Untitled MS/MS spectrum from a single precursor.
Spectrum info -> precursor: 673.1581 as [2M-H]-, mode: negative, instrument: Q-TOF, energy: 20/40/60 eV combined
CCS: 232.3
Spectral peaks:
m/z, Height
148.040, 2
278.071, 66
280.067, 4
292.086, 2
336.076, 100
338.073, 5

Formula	C15H16ClN3O4
Smiles	C(=O)(O)COc1cccc(CNC(=O)c2nn(C)c(C)c2Cl)c1
